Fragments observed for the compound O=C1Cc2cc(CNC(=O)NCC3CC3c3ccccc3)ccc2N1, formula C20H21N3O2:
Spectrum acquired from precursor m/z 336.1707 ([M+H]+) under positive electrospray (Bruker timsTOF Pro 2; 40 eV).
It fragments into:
strong (>30%): 118.0657 146.0606
medium (5-30%): 91.0546 131.0861 154.1230
weak (<5%): 117.0585 126.0914 134.0621 189.0665
CCS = 184.3
